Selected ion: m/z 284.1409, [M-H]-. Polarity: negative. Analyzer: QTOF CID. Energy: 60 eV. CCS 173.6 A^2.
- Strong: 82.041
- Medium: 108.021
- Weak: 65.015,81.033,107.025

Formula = C16H19N3O2
Fragments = 108.021 C4H2N3O-; 82.041 C3H4N3-; 65.015 C3HN2-
Smiles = Cc1ccc(Cn2nccc2NC(=O)CC2C=CCC2)o1
